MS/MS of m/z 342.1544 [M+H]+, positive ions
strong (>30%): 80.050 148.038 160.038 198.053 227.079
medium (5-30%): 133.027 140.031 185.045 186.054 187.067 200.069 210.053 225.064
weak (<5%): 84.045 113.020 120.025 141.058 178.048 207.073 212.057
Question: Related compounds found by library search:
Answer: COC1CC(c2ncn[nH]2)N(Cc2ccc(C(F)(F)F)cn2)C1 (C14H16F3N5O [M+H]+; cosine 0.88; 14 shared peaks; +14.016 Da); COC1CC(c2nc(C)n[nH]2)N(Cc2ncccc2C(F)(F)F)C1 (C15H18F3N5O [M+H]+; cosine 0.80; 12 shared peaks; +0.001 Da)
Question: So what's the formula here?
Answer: C15H18F3N5O
Question: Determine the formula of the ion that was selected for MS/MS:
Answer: C15H19F3N5O+
Question: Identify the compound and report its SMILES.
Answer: n1cc(C(F)(F)F)ccc1CN1CC(OC)CC1c1nncn1C
Question: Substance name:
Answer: 2-{[(2S,4R)-4-methoxy-2-(4-methyl-4H-1,2,4-triazol-3-yl)pyrrolidin-1-yl]methyl}-5-(trifluoromethyl)pyridine
Question: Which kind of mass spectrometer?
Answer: Bruker timsTOF Pro 2
Question: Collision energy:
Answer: 60 eV
Question: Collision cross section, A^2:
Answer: 174.9
